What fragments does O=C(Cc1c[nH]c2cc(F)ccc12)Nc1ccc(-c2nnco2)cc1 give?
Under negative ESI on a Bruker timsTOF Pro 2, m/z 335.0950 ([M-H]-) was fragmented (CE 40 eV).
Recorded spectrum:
117.046: 100 (C7H5N2-)
126.035: 2 (C9H4N-)
146.042: 44 (C9H5FN-)
148.057: 89 (C9H7FN-)
160.052: 11 (C8H6N3O-)
174.036: 3 (C10H5FNO-)
292.090: 31
CCS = 180.8
